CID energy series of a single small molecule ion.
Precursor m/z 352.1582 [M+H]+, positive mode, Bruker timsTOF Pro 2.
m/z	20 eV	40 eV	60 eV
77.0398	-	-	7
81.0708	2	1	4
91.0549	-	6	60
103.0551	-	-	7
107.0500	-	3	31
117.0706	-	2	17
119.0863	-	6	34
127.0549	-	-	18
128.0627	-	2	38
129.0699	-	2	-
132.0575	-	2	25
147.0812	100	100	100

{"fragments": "147.0812 C10H11O+; 132.0575 C9H8O+; 128.0627 C10H8+; 127.0549 C10H7+; 119.0863 C9H11+; 117.0706 C9H9+; 107.0500 C7H7O+; 91.0549 C7H7+", "formula": "C18H25NO4S", "smiles": "O=S(=O)(CCc1ccc2c(c1)CCO2)N1CCOCC2(CCC2)C1", "name": "9-[2-(2,3-dihydro-1-benzofuran-5-yl)ethanesulfonyl]-6-oxa-9-azaspiro[3.6]decane"}
